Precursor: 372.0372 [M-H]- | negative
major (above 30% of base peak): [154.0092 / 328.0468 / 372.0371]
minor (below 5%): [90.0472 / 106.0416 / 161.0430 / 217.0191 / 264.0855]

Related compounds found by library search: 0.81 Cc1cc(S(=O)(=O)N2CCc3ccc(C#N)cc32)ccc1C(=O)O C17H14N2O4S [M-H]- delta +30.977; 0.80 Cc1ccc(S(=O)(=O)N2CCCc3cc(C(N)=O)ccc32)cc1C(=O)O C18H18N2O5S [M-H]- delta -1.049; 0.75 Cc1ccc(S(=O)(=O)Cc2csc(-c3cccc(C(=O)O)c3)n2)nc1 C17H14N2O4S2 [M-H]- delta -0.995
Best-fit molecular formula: C18H15NO4S2
Which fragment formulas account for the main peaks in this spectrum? 328.0468 C17H14NO2S2-; 154.0092 C7H6O2S-
What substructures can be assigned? carboxylic acid; sulfone; benzene ring; thiazole
What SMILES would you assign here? C(=O)(O)c1cccc(-c2nc(CS(=O)(=O)c3ccc(C)cc3)cs2)c1
What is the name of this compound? 3-{4-[(4-methylbenzenesulfonyl)methyl]-1,3-thiazol-2-yl}benzoic acid
MS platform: Bruker timsTOF Pro 2
CE: 20 eV
CCS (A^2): 190.4
